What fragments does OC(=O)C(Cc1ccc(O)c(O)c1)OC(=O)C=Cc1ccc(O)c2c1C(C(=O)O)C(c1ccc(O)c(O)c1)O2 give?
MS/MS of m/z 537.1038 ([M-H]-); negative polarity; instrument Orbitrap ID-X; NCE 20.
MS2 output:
[
{295.0596, 100}
{185.0242, 21}
{313.0702, 8}
{197.0451, 4}
{109.0296, 3}
{135.0452, 3}
{493.1119, 3}
{203.0347, 2}
{179.0349, 2}
]
